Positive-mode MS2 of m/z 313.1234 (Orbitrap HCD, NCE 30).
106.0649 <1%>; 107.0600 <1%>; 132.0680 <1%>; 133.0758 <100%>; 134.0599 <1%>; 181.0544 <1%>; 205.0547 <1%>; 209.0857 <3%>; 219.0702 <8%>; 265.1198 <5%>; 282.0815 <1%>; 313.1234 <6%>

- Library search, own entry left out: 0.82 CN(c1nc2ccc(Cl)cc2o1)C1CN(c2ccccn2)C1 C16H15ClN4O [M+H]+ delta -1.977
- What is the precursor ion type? [M+H]+
- Formula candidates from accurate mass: C15H16N6S (+1.3 ppm), C22H16O2 (+3.5 ppm), C16H18F2O4 (-3.8 ppm), C14H17F5O2 (+4.0 ppm); 25 CHNOPSFCl formulas within 5 ppm
- Elemental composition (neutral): C15H16N6S
- Annotated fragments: 265.1198 C14H13N6+, 219.0702 C10H11N4S+, 209.0857 C9H13N4S+, 133.0758 C8H9N2+
- how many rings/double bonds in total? 11
- Structure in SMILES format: CSc1ncc(C#N)c(N(C)C2CN(c3ccccn3)C2)n1
- Which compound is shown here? 4-{methyl[1-(pyridin-2-yl)azetidin-3-yl]amino}-2-(methylsulfanyl)pyrimidine-5-carbonitrile
